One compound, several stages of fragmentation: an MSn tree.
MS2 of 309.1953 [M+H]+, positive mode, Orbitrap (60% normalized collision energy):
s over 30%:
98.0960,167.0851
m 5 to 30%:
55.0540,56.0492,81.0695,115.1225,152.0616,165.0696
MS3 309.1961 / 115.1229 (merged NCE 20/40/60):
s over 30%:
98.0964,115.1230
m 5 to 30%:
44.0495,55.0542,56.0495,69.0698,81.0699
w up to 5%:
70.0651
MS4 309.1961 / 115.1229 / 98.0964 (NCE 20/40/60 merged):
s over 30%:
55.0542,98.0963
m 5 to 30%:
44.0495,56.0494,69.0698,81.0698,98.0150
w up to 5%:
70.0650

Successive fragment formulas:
C20H25N2O+, minus C14H10O gives C6H15N2+, minus H3N gives C6H12N+
Molecular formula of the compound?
C20H24N2O
What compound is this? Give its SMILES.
CC1CC(CN)CN1C(=O)Cc1ccc(-c2ccccc2)cc1
